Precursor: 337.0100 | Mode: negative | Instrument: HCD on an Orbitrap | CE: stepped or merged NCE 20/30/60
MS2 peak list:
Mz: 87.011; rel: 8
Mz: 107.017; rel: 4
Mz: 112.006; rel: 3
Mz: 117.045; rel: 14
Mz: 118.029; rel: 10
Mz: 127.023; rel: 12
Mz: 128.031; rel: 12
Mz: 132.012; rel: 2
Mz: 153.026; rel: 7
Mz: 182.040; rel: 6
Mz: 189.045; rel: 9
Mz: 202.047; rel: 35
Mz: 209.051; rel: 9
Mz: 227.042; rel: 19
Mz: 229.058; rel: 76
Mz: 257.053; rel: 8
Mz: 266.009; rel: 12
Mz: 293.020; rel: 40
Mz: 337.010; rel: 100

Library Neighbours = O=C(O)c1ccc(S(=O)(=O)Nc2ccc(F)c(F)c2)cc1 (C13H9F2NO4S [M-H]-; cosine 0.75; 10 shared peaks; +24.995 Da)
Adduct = [M-H]-
Candidate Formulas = C14H8F2N2O4S (0.0 ppm), C10H7FN8OS2 (+1.3 ppm), C11H7ClN6O5 (+1.9 ppm), C11H15ClN2O4S2 (+3.3 ppm), C9H8F6N2O3S (+3.8 ppm); 67 CHNOPSFCl formulas within 5 ppm
Formula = C14H8F2N2O4S
Neutral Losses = CO2 (carbon dioxide) to 293.020
Groups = carboxylic acid; aniline nitrogen; nitrile; sulfonamide; benzene ring; aryl fluoride
Smiles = N#Cc1ccccc1S(=O)(=O)Nc1cc(F)c(F)cc1C(=O)O
